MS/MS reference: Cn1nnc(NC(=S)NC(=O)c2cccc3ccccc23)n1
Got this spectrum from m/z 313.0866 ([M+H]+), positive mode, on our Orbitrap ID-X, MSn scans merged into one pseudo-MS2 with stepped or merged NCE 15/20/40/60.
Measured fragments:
S, >30%: m/z 155.0602; 155.0491 [C11H7O+]; 145.0647; 127.0541 [C10H7+]
M, 5-30%: m/z 126.0463 [C10H6+]; 117.0698; 115.0542; 105.0446; 95.0491; 91.0541; 77.0385 [C6H5+]; 75.0228; 51.0229
W, <5%: m/z 129.0446; 119.0491; 103.0541
